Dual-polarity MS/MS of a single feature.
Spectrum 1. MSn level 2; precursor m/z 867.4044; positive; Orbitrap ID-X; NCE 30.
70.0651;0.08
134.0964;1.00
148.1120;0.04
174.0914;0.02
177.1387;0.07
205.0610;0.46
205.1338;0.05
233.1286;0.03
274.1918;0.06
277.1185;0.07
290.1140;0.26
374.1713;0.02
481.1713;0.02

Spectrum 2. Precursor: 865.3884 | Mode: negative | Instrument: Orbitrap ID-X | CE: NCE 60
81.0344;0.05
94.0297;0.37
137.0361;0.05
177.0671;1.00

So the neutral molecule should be 866.3971 from 867.4044 as [M+H]+; 866.3957 from 865.3884 as [M-H]-.
- Elemental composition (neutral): C45H54N8O10
- Propose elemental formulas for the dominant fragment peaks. from the [M+H]+ precursor, 134.0964 C9H12N+; 70.0651 C4H8N+
- Predicted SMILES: CCC1NC(=O)C(NC(=O)c2ncccc2O)C(C)OC(=O)C(c2ccccc2)NC(=O)C2CC(=O)CCN2C(=O)C(Cc2ccc(N(C)C)cc2)N(C)C(=O)C2CCCN2C1=O
- Library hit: Pristinamycin IA
